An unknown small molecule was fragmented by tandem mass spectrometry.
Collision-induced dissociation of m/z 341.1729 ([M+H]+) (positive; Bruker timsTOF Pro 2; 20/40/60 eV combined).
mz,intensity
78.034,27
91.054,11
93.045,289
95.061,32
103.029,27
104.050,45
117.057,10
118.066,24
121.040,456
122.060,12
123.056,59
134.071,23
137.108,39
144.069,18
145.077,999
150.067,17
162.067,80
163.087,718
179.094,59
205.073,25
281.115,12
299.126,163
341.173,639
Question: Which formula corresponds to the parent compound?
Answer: C17H20N6O2
Question: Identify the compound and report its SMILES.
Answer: CC(C)Nc1ncccc1C(=O)NCCc1nnc(-c2ccco2)[nH]1
Question: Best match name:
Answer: N-{2-[5-(furan-2-yl)-4H-1,2,4-triazol-3-yl]ethyl}-2-[(propan-2-yl)amino]pyridine-3-carboxamide
